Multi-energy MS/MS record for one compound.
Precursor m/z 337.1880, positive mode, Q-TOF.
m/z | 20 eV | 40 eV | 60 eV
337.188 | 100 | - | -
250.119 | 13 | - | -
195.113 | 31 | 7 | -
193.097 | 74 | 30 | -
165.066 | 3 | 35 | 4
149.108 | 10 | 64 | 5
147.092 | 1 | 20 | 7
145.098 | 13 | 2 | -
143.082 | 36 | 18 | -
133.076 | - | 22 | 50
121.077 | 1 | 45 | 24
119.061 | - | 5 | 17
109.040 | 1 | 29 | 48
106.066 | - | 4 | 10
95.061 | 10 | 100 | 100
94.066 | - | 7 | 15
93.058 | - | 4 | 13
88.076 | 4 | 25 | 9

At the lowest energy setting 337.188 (C16H25N4O4+) is the base peak; at the highest, 95.061 (C5H7N2+) is.
Question: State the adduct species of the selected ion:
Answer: [M+H]+
Question: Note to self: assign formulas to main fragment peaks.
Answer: 250.119 C12H16N3O3+; 195.113 C10H15N2O2+; 193.097 C10H13N2O2+; 165.066 C8H9N2O2+; 149.108 C9H13N2+; 147.092 C9H11N2+; 145.098 C6H13N2O2+; 143.082 C6H11N2O2+
Question: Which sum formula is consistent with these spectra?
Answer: C16H24N4O4
Question: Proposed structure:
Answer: C1C(=O)N(CCOC)CN1C(=O)C1CCCOC1c1cnn(C)c1
